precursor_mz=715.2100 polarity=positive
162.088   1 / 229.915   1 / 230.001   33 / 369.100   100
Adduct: [2M+Na]+
Formula: C16H18N4O3S
Name: 3-{1-[2-(pyrimidin-2-yl)-1,3-thiazole-4-carbonyl]piperidin-2-yl}propanoic acid
Smiles: c1cnc(-c2nc(C(=O)N3CCCCC3CCC(=O)O)cs2)nc1
Instrument: Bruker timsTOF Pro 2
Collision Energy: 60 eV
Ccs: 249.5
